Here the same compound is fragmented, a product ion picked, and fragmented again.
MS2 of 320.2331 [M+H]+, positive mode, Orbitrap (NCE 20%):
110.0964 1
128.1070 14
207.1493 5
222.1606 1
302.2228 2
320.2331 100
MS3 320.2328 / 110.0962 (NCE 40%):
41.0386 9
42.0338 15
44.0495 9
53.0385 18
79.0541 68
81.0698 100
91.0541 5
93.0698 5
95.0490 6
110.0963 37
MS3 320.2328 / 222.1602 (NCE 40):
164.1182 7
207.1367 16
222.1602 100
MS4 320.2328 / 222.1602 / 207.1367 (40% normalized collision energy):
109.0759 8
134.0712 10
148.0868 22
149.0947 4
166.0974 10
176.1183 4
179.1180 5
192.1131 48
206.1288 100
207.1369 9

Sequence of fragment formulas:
C18H30N3O2+, minus C11H18N2O2 gives C7H12N+
C18H30N3O2+, minus C6H10O gives C12H20N3O+, minus CH3 gives C11H17N3O+
FORMULA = C18H29N3O2
SMILES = CC(C)(C)c1ccc(=O)n(CC2CN(C3CCCCC3O)C2)n1
